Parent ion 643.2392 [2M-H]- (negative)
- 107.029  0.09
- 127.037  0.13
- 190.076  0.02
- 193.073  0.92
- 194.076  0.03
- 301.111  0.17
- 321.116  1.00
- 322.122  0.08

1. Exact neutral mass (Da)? 322.1241
2. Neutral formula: C15H16F2N4O2
3. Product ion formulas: 321.116 C15H15F2N4O2-, 193.073 C8H9N4O2-, 107.029 C7H4F-
4. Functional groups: amide; benzene ring; aryl fluoride
5. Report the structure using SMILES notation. Cc1n[nH]c(C2OCCC2NC(=O)c2cc(C)c(F)cc2F)n1
6. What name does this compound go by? 2,4-difluoro-5-methyl-N-[(2R,3S)-2-(3-methyl-1H-1,2,4-triazol-5-yl)oxolan-3-yl]benzamide
7. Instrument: Bruker timsTOF Pro 2
8. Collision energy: 60 eV
9. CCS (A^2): 235.9
